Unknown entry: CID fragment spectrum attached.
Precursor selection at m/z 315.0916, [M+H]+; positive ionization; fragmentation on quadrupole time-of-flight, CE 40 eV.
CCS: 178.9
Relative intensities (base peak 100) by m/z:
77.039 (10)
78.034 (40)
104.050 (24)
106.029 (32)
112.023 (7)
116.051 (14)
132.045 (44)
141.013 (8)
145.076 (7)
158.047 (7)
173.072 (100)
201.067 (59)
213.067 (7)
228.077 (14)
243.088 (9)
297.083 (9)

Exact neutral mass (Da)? 314.0837
Which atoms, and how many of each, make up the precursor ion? C15H15N4O2S+
Product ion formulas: 297.083 C15H13N4OS+; 201.067 C11H9N2O2+; 173.072 C10H9N2O+; 158.047 C9H6N2O+; 145.076 C9H9N2+; 141.013 C5H5N2OS+
Name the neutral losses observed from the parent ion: H2O (water) to 297.083
Deduce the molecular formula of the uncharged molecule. C15H14N4O2S
Which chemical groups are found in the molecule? amide, pyridine, thiazole
Structure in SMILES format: Cc1cnc(NC(=O)c2cc(C3CC3)nc3onc(C)c23)s1
Proper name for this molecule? 6-cyclopropyl-3-methyl-N-(5-methyl-1,3-thiazol-2-yl)-[1,2]oxazolo[5,4-b]pyridine-4-carboxamide
